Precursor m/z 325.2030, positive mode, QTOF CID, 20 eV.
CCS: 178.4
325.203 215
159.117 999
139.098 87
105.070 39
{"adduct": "[M+H]+", "formula": "C19H24N4O", "precursor_ion": "C19H25N4O+", "groups": "amide; benzene ring; pyrrolidine", "smiles": "Cc1cccc(C2(C(=O)N3CCC(c4nnc[nH]4)C3)CCCC2)c1"}
